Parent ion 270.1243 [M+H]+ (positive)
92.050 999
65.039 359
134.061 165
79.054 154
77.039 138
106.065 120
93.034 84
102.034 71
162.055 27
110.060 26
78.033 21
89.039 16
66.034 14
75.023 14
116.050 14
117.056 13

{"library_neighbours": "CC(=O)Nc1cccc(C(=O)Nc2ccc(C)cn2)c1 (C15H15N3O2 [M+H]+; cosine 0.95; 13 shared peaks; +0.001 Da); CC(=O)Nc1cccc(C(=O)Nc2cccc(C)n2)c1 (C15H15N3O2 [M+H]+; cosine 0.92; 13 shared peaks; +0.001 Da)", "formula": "C15H15N3O2", "fragments": "134.061 C8H8NO+, 106.065 C7H8N+, 92.050 C6H6N+, 79.054 C6H7+, 77.039 C6H5+", "diagnostic_ions": "77.039 = phenyl", "rdbe": "10", "groups": "amide; benzene ring; pyridine", "smiles": "CC(=O)Nc1cccc(C(=O)Nc2ncccc2C)c1", "instrument": "Bruker timsTOF Pro 2", "collision_energy": "60 eV", "ccs": "160.0"}
